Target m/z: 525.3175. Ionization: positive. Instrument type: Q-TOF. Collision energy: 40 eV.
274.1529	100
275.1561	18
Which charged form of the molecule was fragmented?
[2M+Na]+
What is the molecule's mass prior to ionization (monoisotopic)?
251.1634
Best-fit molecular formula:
C13H21N3O2
Which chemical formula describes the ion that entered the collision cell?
C26H42N6NaO4+
Formula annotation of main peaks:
274.1529 C13H21N3NaO2+
Equivalents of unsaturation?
5
